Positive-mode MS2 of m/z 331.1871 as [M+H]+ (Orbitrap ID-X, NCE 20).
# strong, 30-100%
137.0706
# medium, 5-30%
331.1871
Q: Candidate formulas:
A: C16H22N6O2 (-1.8 ppm), C11H22F4N6O (+2.1 ppm), C13H28F2N2O3S (+2.9 ppm), C9H27FN8S2 (+4.3 ppm), C10H27ClN6O4 (+4.8 ppm); 19 CHNOPSFCl formulas within 5 ppm
Q: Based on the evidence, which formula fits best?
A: C16H22N6O2
Q: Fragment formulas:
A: 137.0706 C7H9N2O+
Q: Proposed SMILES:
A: CC(=O)Nc1cnn(C2CCN(C(=O)c3c(C)nn(C)c3C)C2)c1
Q: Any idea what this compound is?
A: N-{1-[1-(1,3,5-trimethyl-1H-pyrazole-4-carbonyl)pyrrolidin-3-yl]-1H-pyrazol-4-yl}acetamide
